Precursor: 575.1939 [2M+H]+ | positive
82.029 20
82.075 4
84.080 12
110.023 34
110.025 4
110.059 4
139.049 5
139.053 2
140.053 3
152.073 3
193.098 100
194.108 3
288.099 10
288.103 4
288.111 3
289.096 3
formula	C11H17N3O4S
precursor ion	C22H35N6O8S2+
fragments	193.098 C10H13N2O2+, 110.023 C5H4NO2+, 82.029 C4H4NO+
smiles	Cc1cc(C(=O)N2CCCC(NS(C)(=O)=O)C2)on1
instrument	Bruker timsTOF Pro 2
collision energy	60 eV
ccs	216.5
